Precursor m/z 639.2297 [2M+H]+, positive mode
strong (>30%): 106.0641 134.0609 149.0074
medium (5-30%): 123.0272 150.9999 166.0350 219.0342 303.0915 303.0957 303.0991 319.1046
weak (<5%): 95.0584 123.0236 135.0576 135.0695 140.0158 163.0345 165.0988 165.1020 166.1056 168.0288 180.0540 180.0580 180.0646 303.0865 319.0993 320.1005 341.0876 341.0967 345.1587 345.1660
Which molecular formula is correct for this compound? C14H17N5O2S
Assign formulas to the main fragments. 219.0342 C9H7N4OS+; 134.0609 C8H8NO+; 123.0272 C7H7S+; 106.0641 C7H8N+
Output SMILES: NC(=O)c1ccc(CSc2nnnn2C2CCOCC2)cc1
Instrument: Bruker timsTOF Pro 2
Which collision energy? 60 eV
Collision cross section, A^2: 246.1
